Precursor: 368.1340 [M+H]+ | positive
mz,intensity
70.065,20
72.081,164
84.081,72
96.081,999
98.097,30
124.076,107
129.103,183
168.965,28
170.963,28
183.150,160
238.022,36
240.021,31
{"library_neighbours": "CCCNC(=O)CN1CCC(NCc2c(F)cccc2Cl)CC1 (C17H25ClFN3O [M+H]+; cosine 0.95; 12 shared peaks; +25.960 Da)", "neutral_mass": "367.1259", "formula": "C17H26BrN3O", "fragments": "183.150 C10H19N2O+, 129.103 C6H13N2O+, 124.076 C7H10NO+, 96.081 C6H10N+, 72.081 C4H10N+", "diagnostic_ions": "84.081 = tetrahydropyridinium (piperidine type)", "groups": "amide, secondary amine, tertiary amine, benzene ring, piperidine, aryl bromide", "smiles": "CCCNC(=O)CN1CCC(NCc2ccccc2Br)CC1", "instrument": "Bruker timsTOF Pro 2", "collision_energy": "40 eV", "ccs": "178.9"}
